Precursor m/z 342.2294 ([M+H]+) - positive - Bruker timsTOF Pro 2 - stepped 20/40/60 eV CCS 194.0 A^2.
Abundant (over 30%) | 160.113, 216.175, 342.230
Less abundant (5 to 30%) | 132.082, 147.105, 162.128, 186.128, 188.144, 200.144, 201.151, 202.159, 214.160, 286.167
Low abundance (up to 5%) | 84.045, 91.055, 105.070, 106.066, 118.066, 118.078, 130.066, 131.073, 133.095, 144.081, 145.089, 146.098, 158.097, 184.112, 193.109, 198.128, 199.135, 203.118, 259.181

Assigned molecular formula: C19H27N5O
Identify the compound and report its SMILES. Cc1n[nH]nc1C(=O)NC1CCN(c2ccc(C(C)(C)C)cc2)CC1
